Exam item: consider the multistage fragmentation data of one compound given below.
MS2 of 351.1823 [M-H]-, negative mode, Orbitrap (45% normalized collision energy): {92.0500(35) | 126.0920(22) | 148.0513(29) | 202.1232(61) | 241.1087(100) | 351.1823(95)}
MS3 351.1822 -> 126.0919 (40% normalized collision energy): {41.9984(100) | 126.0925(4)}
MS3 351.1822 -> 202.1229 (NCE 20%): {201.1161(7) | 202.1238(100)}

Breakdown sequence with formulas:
C20H23N4O2- -(C13H11N3O)-> C7H12NO-
C20H23N4O2- -(C7H7N3O)-> C13H16NO-
FORMULA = C20H24N4O2
NAME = 3-cyclohexaneamido-N-{4H,5H,6H-pyrrolo[1,2-b]pyrazol-2-yl}benzamide
SMILES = O=C(Nc1cc2n(n1)CCC2)c1cccc(NC(=O)C2CCCCC2)c1
